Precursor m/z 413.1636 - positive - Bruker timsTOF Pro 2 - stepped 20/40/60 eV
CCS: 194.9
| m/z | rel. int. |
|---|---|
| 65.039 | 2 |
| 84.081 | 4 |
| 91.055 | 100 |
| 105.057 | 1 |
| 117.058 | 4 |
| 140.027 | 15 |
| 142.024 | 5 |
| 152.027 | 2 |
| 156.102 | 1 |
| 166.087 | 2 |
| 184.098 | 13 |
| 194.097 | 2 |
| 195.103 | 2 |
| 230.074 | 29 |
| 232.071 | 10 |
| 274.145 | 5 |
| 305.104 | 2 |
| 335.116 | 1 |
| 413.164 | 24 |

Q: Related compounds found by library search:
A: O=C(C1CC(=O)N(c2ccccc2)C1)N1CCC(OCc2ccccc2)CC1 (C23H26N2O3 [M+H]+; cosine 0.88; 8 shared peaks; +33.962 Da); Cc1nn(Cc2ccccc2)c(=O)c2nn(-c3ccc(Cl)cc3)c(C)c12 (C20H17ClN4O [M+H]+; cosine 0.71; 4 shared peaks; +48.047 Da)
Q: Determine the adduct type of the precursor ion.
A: [M+H]+
Q: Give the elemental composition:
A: C23H25ClN2O3
Q: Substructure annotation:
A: amide, lactam, benzene ring, piperidine, aryl chloride
Q: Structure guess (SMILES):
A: O=C(C1CC(=O)N(c2cccc(Cl)c2)C1)N1CCC(OCc2ccccc2)CC1
